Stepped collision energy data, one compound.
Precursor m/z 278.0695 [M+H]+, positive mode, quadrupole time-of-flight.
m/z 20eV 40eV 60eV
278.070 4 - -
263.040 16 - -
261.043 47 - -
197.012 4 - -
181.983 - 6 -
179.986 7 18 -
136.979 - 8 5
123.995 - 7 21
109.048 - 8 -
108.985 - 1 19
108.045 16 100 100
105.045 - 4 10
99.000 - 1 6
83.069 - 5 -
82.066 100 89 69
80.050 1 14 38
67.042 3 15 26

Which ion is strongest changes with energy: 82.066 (C5H8N+) at the low end, 108.045 (C6H6NO+) at the high end.
fragments	261.043 C13H10ClN2O2+, 179.986 C8H3ClNO2+, 123.995 C6H3ClN+, 108.985 C6H2Cl+, 108.045 C6H6NO+, 105.045 C6H5N2+, 82.066 C5H8N+, 80.050 C5H6N+
formula	C13H12ClN3O2
smiles	Cn1cccc1C(=O)Nc1ccc(Cl)c(C(N)=O)c1
name	N-(3-carbamoyl-4-chlorophenyl)-1-methyl-1H-pyrrole-2-carboxamide
